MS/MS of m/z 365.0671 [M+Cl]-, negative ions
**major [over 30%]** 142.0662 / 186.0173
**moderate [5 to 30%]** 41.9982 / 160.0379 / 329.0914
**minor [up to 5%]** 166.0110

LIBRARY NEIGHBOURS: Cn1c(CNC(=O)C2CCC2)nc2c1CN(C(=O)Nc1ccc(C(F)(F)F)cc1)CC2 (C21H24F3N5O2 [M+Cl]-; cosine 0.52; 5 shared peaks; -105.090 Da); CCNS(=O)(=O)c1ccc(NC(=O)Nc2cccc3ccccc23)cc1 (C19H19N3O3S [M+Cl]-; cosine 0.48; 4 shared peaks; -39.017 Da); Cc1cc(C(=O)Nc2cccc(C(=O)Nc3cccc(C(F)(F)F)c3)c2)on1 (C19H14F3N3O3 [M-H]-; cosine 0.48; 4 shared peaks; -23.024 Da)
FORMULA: C18H13F3N2O
FRAGMENTS: 186.0173 C8H3F3NO-, 142.0662 C10H8N-, 41.9982 CNO-
DIAGNOSTIC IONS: 41.9982 = cyanate
SMILES: Cc1nc2ccccc2cc1C(=O)Nc1ccc(C(F)(F)F)cc1
INSTRUMENT: Orbitrap ID-X
COLLISION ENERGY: NCE 60%
